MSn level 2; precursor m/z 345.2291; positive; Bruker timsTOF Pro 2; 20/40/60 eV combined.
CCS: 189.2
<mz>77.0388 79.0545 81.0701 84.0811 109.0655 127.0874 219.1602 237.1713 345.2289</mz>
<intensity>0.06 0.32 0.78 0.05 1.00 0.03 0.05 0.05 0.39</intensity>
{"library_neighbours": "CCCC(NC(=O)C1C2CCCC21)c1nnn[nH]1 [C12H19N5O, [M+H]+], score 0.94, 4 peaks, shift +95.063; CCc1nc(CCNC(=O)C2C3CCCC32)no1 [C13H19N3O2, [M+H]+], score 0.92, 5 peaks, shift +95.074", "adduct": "[M+H]+", "neutral_mass": "344.2212", "candidate_formulas": "C19H28N4O2 (+1.7 ppm), C17H33N2O3P (-3.1 ppm), C19H36OS2 (+3.1 ppm), C17H27F3N4 (+8.8 ppm), C19H33FO2S (+9.6 ppm); 24 CHNOPSFCl formulas within 10 ppm", "formula": "C19H28N4O2", "smiles": "CCn1cc(CC(=O)NC2CCN(C(=O)C34CCCC3C4)CC2)cn1"}
